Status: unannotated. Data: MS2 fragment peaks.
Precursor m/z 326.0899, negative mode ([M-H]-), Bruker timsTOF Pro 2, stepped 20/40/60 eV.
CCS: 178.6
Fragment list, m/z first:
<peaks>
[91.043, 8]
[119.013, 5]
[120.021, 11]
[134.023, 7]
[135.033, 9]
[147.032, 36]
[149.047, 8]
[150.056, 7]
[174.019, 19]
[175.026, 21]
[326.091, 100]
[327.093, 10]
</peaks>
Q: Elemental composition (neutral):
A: C15H13N5O4
Q: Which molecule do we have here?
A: methyl 3-(2-{4-oxo-1H,2H,4H-pyrazolo[3,4-d]pyrimidin-1-yl}acetamido)benzoate
Q: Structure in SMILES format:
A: COC(=O)c1cccc(NC(=O)Cn2[nH]cc3c(=O)ncnc2-3)c1
